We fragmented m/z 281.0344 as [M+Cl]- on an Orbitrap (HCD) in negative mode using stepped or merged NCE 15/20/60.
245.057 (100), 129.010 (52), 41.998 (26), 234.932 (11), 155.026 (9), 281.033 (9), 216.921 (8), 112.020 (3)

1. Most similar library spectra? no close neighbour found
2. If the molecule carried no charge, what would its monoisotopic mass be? 246.0652
3. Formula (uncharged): C9H11FN2O5
4. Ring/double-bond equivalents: 5
5. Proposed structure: O=c1[nH]c(=O)n(C2CC(O)C(CO)O2)cc1F
6. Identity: floxuridine
